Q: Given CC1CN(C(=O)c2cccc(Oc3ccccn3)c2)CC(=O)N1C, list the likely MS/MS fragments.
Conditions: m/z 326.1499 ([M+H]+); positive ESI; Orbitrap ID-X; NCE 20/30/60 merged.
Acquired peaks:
[{72.081, 6.4},{115.054, 2.8},{141.057, 2.1},{142.065, 3.9},{170.060, 94.6},{188.071, 2.6},{198.055, 100.0},{216.066, 7.0},{269.129, 4.9},{326.150, 30.8}]
